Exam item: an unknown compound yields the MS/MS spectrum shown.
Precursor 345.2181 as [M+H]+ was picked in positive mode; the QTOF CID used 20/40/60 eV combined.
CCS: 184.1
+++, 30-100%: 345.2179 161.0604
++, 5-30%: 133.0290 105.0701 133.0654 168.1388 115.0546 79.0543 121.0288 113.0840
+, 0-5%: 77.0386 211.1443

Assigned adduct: [M+H]+. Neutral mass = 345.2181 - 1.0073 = 344.2108 Da.
10 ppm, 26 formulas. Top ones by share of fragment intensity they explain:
C13H28N8OS +0.4 ppm, 73%
C20H28N2O3 +2.4 ppm, 100%
C15H29ClN6O +4.9 ppm, 81%
C20H28N2O3 accounts for the largest share of fragment intensity and is selected (+2.4 ppm, RDBE 8).
Assign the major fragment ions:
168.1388 C10H18NO+, loss of C10H11NO2
161.0604 C10H9O2+, loss of C10H20N2O
133.0654 C9H9O+, loss of C11H20N2O2
133.0290 C8H5O2+, loss of C12H24N2O
105.0701 C8H9+, loss of C12H20N2O3
Cleaved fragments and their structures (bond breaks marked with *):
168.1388 *C1CC(N2CCOCC2)C1(C)C
161.0604 *C(=O)c1ccccc1OCC=C
133.0654 *c1ccccc1OCC=C
133.0290 *COc1ccccc1C(*)=O
The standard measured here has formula C20H28N2O3 and structure C=CCOc1ccccc1C(=O)NC1CC(N2CCOCC2)C1(C)C.
